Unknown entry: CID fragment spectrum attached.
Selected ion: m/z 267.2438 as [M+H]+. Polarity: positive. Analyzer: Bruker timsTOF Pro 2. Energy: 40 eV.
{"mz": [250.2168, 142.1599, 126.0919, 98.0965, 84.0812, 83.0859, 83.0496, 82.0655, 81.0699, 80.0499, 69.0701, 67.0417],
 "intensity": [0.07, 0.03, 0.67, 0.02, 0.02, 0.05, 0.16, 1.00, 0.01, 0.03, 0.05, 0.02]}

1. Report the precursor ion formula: C16H31N2O+
2. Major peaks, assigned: 250.2168 C16H28NO+; 142.1599 C9H20N+; 126.0919 C7H12NO+; 83.0859 C6H11+; 83.0496 C5H7O+; 82.0655 C5H8N+; 80.0499 C5H6N+; 69.0701 C5H9+
3. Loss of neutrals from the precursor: H3N (ammonia) to 250.2168
4. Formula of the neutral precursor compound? C16H30N2O
5. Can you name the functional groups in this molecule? amide; secondary amine; piperidine; long alkyl chain
6. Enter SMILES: O=C(CC1CCNCC1)NCC1CCCCCCC1
